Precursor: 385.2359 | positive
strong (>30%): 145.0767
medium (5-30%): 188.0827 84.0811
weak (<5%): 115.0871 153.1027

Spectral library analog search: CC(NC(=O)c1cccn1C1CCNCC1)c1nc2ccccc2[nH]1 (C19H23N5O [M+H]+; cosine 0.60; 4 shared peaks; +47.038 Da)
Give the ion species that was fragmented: [M+H]+
Which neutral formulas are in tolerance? C20H28N6O2 (+3.3 ppm), C15H34FN4O4P (-4.0 ppm), C19H35F3O2S (-6.1 ppm), C18H38Cl2N2O2 (-6.3 ppm), C20H30F6 (+9.0 ppm); 53 CHNOPSFCl formulas within 10 ppm
Give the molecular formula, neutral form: C20H28N6O2
Peak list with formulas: 188.0827 C10H10N3O+; 153.1027 C8H13N2O+; 145.0767 C9H9N2+; 115.0871 C5H11N2O+; 84.0811 C5H10N+
Lost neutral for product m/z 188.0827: C10H19N3O
Which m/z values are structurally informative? 84.0811 = tetrahydropyridinium (piperidine type)
What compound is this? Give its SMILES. CCN1CCN(C2CCN(C(=O)NCc3nc4ccccc4n3C)CC2)C1=O
Name: 4-(3-ethyl-2-oxoimidazolidin-1-yl)-N-[(1-methyl-1H-1,3-benzodiazol-2-yl)methyl]piperidine-1-carboxamide
Instrument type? Bruker timsTOF Pro 2
Which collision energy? 60 eV
Collision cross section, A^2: 188.0
